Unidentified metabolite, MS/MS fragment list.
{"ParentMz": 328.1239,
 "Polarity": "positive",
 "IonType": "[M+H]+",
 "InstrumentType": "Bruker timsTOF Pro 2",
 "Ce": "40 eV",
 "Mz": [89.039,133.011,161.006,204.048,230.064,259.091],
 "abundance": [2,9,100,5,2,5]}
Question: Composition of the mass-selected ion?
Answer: C16H18N5OS+
Question: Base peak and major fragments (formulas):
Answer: 259.091 C14H15N2OS+; 204.048 C11H10NOS+; 161.006 C9H5OS+; 133.011 C8H5S+
Question: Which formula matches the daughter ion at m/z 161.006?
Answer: C9H5OS+
Question: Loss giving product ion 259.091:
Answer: C2H3N3
Question: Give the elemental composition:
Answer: C16H17N5OS
Question: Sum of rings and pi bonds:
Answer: 11
Question: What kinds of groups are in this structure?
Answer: amide, tertiary amine, benzene ring, piperazine, thiophene
Question: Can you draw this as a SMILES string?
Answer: O=C(c1cc2ccccc2s1)N1CCN(Cc2nc[nH]n2)CC1
Question: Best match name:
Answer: 1-(1-benzothiophene-2-carbonyl)-4-[(1H-1,2,4-triazol-3-yl)methyl]piperazine
